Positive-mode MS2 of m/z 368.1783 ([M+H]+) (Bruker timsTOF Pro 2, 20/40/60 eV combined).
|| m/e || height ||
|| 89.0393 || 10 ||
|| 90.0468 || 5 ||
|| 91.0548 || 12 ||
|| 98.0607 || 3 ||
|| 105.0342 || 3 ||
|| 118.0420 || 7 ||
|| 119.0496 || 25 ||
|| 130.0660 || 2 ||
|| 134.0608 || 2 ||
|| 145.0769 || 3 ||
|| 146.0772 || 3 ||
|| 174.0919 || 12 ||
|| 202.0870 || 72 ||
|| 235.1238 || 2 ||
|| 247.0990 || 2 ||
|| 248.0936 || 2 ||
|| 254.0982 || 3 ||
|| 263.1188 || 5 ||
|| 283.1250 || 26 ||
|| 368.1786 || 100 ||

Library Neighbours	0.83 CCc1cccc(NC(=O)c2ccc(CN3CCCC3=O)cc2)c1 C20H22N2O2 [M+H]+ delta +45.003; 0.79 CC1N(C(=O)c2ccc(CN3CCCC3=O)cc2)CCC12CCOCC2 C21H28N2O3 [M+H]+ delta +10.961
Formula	C21H22FN3O2
Fragments	283.1250 C17H16FN2O+, 202.0870 C12H12NO2+, 119.0496 C8H7O+
Smiles	O=C(Nc1ccc2c(c1F)CCNC2)c1ccc(CN2CCCC2=O)cc1
